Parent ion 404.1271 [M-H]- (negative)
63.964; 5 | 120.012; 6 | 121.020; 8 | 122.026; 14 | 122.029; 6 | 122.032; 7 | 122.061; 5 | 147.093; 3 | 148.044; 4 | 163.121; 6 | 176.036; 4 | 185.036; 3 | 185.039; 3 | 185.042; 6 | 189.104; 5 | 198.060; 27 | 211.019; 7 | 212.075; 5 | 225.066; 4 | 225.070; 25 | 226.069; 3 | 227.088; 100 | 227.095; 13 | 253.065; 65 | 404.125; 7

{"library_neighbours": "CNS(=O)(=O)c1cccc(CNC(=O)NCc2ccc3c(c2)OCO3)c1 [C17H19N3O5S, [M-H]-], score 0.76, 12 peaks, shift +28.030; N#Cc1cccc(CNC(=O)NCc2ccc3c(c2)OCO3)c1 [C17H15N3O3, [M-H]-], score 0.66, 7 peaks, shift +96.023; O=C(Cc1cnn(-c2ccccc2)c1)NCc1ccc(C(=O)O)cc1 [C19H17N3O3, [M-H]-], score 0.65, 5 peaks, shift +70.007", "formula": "C19H23N3O5S", "groups": "sulfonamide; urea; benzene ring", "smiles": "CC(C)NS(=O)(=O)c1cccc(CNC(=O)NCc2ccc3c(c2)OCO3)c1", "instrument": "Bruker timsTOF Pro 2", "collision_energy": "40 eV", "ccs": "189.6"}
